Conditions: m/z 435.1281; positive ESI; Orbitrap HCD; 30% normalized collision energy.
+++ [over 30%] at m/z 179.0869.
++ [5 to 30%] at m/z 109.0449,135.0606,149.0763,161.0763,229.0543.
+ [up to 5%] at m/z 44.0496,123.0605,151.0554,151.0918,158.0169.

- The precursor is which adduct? [M+H]+
- Ion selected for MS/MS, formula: C22H22ClF2N2O3+
- Which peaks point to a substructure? 109.0449 = fluorobenzyl
- What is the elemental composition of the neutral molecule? C22H21ClF2N2O3
- Sum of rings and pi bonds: 12
- Substance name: N-[1-(4-chloro-3-fluorophenyl)-2-oxopyrrolidin-3-yl]-4-(4-fluorophenyl)oxane-4-carboxamide
- SMILES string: O=C1C(NC(=O)C2(c3ccc(F)cc3)CCOCC2)CCN1c1ccc(Cl)c(F)c1
